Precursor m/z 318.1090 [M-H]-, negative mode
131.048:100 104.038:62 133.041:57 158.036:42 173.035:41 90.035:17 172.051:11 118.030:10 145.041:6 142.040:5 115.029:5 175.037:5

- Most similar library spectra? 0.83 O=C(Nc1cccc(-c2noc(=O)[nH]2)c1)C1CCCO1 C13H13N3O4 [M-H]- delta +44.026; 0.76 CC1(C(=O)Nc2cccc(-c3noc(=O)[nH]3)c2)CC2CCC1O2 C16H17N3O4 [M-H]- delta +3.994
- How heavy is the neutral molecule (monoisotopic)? 319.1168
- What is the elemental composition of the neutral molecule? C15H17N3O5
- From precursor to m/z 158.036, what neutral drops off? C7H12O4
- Functional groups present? amide; benzene ring
- Inferred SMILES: O=C(COCC1CCCO1)Nc1cccc(-c2noc(=O)[nH]2)c1
- Which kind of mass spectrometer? Bruker timsTOF Pro 2
- CE: 60 eV
- Collision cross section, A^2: 176.4
